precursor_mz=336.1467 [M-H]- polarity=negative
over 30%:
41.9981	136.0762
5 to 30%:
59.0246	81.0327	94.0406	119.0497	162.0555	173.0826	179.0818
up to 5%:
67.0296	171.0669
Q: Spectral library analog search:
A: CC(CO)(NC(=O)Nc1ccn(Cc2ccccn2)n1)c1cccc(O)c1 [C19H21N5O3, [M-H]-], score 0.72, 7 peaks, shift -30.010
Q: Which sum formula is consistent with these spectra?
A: C18H19N5O2
Q: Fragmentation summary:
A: 136.0762 C8H10NO-; 119.0497 C8H7O-; 41.9981 CNO-
Q: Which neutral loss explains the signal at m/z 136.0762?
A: C10H8N4O
Q: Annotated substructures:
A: phenol; urea; benzene ring; pyridine; pyrazole
Q: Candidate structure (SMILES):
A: O=C(NCCc1ccc(O)cc1)Nc1ccn(Cc2ccccn2)n1
Q: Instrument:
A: Orbitrap ID-X
Q: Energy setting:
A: NCE 30%
